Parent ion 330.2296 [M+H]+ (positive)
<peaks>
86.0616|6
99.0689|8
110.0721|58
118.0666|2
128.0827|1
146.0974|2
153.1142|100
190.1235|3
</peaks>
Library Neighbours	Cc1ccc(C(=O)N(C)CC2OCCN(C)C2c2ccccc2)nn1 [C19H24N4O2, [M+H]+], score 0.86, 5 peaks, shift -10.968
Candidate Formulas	C18H27N5O (+2.3 ppm), C12H29F2N5O3 (-4.6 ppm), C13H27F4N5 (+6.3 ppm); 10 CHNOPSFCl formulas within 10 ppm
Formula	C18H27N5O
Fragments	190.1235 C12H16NO+; 153.1142 C7H13N4+; 110.0721 C5H8N3+; 86.0616 C4H8NO+
Smiles	CCc1nc(CN(C)CC2OCCN(C)C2c2ccccc2)n[nH]1
Instrument	Bruker timsTOF Pro 2
Collision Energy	40 eV
Ccs	183.2
